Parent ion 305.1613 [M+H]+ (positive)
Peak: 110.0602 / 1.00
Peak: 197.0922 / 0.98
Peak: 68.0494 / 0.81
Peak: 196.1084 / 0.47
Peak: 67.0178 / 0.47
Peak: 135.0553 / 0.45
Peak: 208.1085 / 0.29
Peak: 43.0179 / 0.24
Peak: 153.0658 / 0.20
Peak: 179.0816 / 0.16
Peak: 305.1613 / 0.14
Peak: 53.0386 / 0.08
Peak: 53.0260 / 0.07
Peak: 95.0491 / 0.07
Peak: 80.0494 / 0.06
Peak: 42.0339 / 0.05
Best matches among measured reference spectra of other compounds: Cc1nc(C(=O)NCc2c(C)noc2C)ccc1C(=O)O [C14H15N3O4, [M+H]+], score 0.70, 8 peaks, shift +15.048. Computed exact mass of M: 304.1535. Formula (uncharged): C15H20N4O3. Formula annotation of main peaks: 196.1084 C9H14N3O2+; 110.0602 C6H8NO+; 68.0494 C4H6N+. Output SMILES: Cc1noc(C)c1CNC(=O)c1n[nH]c2c1CC(C)OC2C. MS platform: Orbitrap ID-X, MSn scans merged into one pseudo-MS2. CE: NCE 15/20/40/60 merged.
